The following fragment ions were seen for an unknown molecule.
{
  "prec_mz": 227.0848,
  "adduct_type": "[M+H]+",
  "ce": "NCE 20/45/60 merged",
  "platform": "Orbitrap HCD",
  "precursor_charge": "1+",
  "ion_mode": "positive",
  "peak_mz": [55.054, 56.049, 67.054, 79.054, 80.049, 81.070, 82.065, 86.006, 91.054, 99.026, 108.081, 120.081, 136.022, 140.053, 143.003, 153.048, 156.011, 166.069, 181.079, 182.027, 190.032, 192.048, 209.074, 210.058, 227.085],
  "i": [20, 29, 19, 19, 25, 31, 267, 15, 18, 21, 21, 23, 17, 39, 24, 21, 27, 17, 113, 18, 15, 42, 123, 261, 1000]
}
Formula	C10H14N2O2S
Smiles	O=C(O)c1csc(CC2CCNCC2)n1
